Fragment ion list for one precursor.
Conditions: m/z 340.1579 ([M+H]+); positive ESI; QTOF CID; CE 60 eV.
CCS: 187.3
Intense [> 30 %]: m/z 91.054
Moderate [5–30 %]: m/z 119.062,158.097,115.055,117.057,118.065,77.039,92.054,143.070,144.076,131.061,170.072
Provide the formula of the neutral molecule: C18H18FN5O. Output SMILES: Cc1nc(C(=O)Nc2ccc(F)nc2)nn1-c1ccccc1C(C)C.
